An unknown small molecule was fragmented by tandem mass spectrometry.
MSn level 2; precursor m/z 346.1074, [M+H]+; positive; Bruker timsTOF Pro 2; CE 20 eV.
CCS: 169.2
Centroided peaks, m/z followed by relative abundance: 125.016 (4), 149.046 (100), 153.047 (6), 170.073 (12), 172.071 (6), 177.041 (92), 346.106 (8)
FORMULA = C16H16ClN5O2
NAME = N-[1-(3-chlorophenyl)propan-2-yl]-2-{4-oxo-4H,5H-pyrazolo[1,5-d][1,2,4]triazin-5-yl}acetamide
SMILES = CC(Cc1cccc(Cl)c1)NC(=O)Cn1ncn2nccc2c1=O
